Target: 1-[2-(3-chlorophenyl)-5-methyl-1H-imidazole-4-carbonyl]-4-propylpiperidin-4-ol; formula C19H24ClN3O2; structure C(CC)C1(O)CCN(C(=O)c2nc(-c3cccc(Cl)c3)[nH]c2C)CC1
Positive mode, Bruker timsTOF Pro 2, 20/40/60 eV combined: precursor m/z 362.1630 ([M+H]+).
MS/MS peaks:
mz,intensity
219.0327,100
248.0591,28
344.1530,18
164.0266,16
236.0589,10
178.0059,10
Collision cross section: 193.7
